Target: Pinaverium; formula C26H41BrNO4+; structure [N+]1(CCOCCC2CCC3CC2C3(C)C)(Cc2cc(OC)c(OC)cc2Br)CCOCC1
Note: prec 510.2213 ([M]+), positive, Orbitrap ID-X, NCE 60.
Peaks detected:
107.0491 : 11; 135.0439 : 3; 150.0674 : 2; 168.9646 : 2; 184.9596 : 11; 212.9548 : 2; 213.9625 : 4; 228.9856 : 100
